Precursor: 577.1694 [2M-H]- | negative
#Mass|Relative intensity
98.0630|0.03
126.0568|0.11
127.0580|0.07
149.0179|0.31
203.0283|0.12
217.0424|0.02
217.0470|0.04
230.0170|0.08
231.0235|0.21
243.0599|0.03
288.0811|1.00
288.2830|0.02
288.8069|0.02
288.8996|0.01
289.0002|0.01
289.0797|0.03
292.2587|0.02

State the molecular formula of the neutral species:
C14H15N3O2S
Which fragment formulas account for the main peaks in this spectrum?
288.0811 C14H14N3O2S-; 243.0599 C13H11N2OS-; 231.0235 C11H7N2O2S-; 203.0283 C10H7N2OS-; 149.0179 C7H5N2S-; 126.0568 C6H8NO2-
Output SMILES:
CCN1CC(C(=O)Nc2ccc3scnc3c2)CC1=O
MS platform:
Bruker timsTOF Pro 2
Energy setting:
60 eV
CCS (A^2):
237.9
